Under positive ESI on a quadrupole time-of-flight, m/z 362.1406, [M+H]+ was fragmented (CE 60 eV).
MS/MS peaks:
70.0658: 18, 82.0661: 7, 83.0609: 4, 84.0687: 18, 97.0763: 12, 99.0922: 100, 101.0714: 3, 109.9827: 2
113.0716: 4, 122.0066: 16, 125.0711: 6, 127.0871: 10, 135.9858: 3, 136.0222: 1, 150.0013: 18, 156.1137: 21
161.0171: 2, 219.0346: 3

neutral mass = 361.1321
precursor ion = C15H20N7O2S+
fragments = 156.1137 C7H14N3O+, 127.0871 C6H11N2O+, 125.0711 C6H9N2O+, 99.0922 C5H11N2+, 97.0763 C5H9N2+, 84.0687 C4H8N2+, 82.0661 C5H8N+, 70.0658 C4H8N+
formula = C15H19N7O2S
rdbe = 10
groups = tertiary amine, urea, piperazine, thiophene, pyrimidine
smiles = CNC(=O)N1CCN(Cc2nnc3n(C)c(=O)c4sccc4n23)CC1
